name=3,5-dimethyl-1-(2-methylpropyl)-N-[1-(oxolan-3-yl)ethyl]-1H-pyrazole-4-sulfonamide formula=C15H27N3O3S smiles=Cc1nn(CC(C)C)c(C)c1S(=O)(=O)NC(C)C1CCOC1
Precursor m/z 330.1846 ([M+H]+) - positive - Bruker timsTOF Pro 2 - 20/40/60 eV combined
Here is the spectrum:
330.1850 31 C15H28N3O3S+
301.1591 5 C14H25N2O3S+
233.0972 16
232.1122 9 C9H18N3O2S+
215.0860 100 C9H15N2O2S+
176.0499 6
159.0232 23
153.1393 2 C9H17N2+
151.1240 3 C9H15N2+
99.0809 6 C6H11O+
98.0970 2 C6H12N+
97.0765 4 C5H9N2+
CCS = 175.0
